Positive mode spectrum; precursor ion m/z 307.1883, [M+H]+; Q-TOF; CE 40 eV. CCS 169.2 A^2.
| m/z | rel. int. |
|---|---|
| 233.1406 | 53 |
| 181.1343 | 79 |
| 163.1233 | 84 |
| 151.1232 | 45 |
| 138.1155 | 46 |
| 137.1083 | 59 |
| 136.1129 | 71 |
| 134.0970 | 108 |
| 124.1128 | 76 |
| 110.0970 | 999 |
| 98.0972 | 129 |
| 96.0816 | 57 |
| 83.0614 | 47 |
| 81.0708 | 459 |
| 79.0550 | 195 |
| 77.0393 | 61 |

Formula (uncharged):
C14H22N6O2
Putative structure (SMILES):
CCc1noc(CNC2CCCCC2n2cc(CO)nn2)n1
